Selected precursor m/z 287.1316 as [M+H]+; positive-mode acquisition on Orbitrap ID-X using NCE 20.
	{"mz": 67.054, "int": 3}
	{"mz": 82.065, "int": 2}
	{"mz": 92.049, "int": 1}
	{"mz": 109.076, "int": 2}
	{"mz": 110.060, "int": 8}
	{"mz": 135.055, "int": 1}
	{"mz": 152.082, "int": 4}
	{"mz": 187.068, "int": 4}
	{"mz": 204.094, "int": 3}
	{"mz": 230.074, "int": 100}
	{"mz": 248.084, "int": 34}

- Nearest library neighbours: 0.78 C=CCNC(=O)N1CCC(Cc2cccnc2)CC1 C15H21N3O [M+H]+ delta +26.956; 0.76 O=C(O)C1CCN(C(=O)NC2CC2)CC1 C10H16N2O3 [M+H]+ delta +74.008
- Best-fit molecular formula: C12H16F2N4O2
- Formula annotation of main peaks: 230.074 C9H10F2N3O2+, 187.068 C8H9F2N2O+, 152.082 C7H10N3O+, 110.060 C6H8NO+
- SMILES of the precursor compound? O=C(NC1CC1)N1CCC(c2noc(C(F)F)n2)CC1
